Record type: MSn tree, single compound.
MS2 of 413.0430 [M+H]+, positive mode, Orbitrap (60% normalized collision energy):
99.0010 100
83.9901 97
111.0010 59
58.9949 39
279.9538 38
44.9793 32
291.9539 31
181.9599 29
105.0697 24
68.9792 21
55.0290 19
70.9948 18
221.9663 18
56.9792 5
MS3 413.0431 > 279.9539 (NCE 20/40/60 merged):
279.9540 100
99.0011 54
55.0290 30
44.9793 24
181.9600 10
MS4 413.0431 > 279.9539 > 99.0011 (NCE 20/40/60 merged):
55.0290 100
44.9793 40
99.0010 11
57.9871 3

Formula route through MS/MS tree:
C19H18BrN4S+ -(C9H11N)-> C10H7BrN3S+
{"formula": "C19H17BrN4S", "smiles": "Brc1ccc(-c2nnc3sc(CNCCc4ccccc4)cn23)cc1"}
